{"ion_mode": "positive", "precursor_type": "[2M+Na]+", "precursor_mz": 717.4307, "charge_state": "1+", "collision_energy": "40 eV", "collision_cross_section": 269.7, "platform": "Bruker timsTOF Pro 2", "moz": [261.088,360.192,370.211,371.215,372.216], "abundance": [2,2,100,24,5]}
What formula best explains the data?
C19H29N3O3
